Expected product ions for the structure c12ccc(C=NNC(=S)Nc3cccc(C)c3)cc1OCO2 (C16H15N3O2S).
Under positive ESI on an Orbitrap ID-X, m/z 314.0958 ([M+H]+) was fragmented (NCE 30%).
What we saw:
+++ (>30%): 108.0807 148.0392 207.0224 149.0471 150.0549. ++ (5-30%): 165.0659 133.0760. + (<5%): 314.0961.
